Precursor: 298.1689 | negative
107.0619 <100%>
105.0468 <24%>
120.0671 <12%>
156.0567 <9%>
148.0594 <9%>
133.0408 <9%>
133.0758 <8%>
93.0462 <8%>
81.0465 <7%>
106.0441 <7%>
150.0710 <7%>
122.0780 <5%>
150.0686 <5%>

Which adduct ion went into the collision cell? [M-H]-
Based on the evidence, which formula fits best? C16H21N5O
Precursor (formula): C16H20N5O-
Give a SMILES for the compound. C1(c2ccnn2C)CCCN(C(=O)c2n[nH]c3c2CCC3)C1
Which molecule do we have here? 1-{1H,4H,5H,6H-cyclopenta[c]pyrazole-3-carbonyl}-3-(1-methyl-1H-pyrazol-5-yl)piperidine
Instrument: Bruker timsTOF Pro 2
CE: 60 eV
CCS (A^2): 174.4
